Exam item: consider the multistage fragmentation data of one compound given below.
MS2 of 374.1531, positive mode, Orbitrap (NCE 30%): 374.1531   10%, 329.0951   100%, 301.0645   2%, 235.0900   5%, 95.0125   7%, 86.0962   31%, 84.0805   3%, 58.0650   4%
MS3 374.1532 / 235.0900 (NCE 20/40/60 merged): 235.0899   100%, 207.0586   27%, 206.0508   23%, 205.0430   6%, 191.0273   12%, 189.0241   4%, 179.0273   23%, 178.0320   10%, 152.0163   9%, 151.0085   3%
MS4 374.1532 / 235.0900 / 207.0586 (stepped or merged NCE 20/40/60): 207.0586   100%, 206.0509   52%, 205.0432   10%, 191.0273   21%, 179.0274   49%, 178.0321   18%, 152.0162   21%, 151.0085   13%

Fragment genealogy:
C19H24N3O3S+, minus C7H9NO2 gives C12H15N2OS+, minus C2H4 gives C10H11N2OS+
What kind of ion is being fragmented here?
[M+H]+
Predicted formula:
C19H23N3O3S
Structure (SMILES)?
CCOc1cccc2sc(N(CCCN(C)C)C(=O)c3ccco3)nc12
